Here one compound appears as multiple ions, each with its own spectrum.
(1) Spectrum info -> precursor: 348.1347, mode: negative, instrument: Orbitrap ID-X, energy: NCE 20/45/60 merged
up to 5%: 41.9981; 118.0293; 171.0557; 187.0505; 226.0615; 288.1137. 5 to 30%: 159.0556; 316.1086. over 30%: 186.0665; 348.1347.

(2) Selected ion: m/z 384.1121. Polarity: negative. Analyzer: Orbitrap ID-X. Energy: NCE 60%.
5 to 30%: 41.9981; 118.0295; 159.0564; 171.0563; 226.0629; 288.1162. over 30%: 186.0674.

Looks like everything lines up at 349.1420 from 348.1347 as [M-H]-, 349.1427 from 384.1121 as [M+Cl]- neutral.
1. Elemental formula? C20H19N3O3
2. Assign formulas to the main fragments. from the [M+Cl]- precursor, 226.0629 C12H8N3O2-, 186.0674 C10H8N3O-, 171.0563 C10H7N2O-, 41.9981 CNO-
3. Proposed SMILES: c1cccc(CCC(=O)Nc2cnc(-c3cccc(O)c3)nc2)c1OC
